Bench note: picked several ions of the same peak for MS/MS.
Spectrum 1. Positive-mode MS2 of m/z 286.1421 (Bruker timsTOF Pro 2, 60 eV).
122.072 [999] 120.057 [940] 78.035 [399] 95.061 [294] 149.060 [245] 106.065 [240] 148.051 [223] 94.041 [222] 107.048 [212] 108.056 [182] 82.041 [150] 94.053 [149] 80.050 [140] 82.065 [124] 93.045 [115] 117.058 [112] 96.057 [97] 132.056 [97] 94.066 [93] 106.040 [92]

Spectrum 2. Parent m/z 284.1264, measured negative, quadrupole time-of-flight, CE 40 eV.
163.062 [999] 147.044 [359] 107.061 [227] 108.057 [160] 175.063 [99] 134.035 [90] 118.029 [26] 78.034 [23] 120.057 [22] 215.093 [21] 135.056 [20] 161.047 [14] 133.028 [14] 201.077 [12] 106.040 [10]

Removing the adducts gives 285.1348 from 286.1421 as [M+H]+, 285.1337 from 284.1264 as [M-H]-.
FORMULA: C13H15N7O
FRAGMENTS: from the [M-H]- precursor, 175.063 C8H7N4O-, 163.062 C7H7N4O-, 134.035 C6H4N3O-, 108.057 C5H6N3-, 107.061 C6H7N2-
NAME: 5-{[(2S)-2-(1H-1,2,4-triazol-5-yl)pyrrolidin-1-yl]methyl}-4H,7H-pyrazolo[1,5-a]pyrimidin-7-one
SMILES: [nH]1c(CN2CCCC2c2ncn[nH]2)cc(=O)n2nccc12
